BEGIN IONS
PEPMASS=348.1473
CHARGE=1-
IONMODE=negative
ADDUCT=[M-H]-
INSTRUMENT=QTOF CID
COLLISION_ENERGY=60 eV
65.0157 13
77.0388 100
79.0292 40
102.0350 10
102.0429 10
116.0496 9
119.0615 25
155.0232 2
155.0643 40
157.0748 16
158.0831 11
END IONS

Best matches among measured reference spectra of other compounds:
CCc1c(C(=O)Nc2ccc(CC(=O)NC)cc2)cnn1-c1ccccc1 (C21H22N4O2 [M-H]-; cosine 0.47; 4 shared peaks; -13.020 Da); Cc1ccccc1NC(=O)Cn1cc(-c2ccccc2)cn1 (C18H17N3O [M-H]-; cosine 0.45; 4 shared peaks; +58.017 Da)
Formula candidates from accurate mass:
C13H24ClF4N3O (+0.5 ppm), C15H28Cl2F3N (-1.5 ppm), C19H19N5O2 (+2.0 ppm), C10H22F3N5O5 (-7.8 ppm); 55 CHNOPSFCl formulas within 10 ppm
Which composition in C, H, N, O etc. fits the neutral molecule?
C19H19N5O2
In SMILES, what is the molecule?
NC(=O)Nc1ccc(CNC(=O)C(c2ccccc2)n2cccn2)cc1
Known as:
N-{[4-(carbamoylamino)phenyl]methyl}-2-phenyl-2-(1H-pyrazol-1-yl)acetamide
